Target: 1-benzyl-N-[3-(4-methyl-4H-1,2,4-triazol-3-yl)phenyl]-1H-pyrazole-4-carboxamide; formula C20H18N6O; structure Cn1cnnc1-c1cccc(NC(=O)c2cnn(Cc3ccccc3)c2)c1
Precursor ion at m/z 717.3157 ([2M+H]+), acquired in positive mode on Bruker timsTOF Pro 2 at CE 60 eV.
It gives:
> 30 %	359.1620
5–30 %	91.0547	265.1448
CCS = 267.0
